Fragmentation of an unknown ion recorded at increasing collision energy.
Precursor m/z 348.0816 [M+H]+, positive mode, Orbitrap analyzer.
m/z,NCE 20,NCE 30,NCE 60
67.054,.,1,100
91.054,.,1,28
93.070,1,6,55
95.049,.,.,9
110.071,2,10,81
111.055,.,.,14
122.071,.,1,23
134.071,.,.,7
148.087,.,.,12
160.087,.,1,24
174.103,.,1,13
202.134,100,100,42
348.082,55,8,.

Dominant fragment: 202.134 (C12H16N3+) at low energy, 67.054 (C5H7+) at high energy.
Give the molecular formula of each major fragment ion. 202.134 C12H16N3+, 174.103 C10H12N3+, 160.087 C9H10N3+, 148.087 C8H10N3+, 122.071 C6H8N3+, 110.071 C5H8N3+, 93.070 C7H9+, 91.054 C7H7+
Suggest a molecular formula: C15H18BrN5
Identify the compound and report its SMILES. Cc1cncc(N2C3CCC2CC(n2cc(Br)cn2)C3)n1
